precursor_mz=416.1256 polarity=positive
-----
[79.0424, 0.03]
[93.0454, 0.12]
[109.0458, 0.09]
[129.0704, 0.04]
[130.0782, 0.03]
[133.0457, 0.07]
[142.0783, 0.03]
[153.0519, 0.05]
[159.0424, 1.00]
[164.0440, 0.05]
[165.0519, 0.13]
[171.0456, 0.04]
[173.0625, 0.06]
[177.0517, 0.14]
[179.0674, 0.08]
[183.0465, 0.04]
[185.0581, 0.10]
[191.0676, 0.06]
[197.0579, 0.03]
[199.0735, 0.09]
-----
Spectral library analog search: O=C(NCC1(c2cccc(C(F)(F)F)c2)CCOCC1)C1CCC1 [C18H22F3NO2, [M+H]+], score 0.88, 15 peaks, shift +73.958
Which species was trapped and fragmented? [M+H]+
Calc. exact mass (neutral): 415.1177
State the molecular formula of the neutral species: C18H20F3N3O3S
Annotate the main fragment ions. 199.0735 C11H10F3+, 197.0579 C11H8F3+, 185.0581 C10H8F3+, 159.0424 C8H6F3+, 129.0704 C10H9+
What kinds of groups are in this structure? sulfonamide; benzene ring; pyridine; trifluoromethyl
Proposed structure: NS(=O)(=O)c1cccnc1NCC1(c2cccc(C(F)(F)F)c2)CCOCC1
Chemical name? 2-[({4-[3-(trifluoromethyl)phenyl]oxan-4-yl}methyl)amino]pyridine-3-sulfonamide
Instrument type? Bruker timsTOF Pro 2
Energy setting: 60 eV
CCS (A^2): 185.8
